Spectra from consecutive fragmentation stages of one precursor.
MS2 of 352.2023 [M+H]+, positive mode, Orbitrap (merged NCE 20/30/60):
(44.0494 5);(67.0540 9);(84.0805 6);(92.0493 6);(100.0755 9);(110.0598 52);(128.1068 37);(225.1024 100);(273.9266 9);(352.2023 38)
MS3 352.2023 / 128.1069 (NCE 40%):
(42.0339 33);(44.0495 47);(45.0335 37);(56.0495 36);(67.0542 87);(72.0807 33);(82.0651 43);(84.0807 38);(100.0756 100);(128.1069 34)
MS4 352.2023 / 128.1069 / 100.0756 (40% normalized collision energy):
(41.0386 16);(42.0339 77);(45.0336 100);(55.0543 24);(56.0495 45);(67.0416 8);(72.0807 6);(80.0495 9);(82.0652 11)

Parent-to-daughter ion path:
C21H26N3O2+, minus C14H12N2O gives C7H14NO+, minus C2H4 gives C5H10NO+
Formula	C21H25N3O2
Smiles	Cc1ccc(Cc2ccccn2)cc1NC(=O)N1CCOC2(CCC2)C1
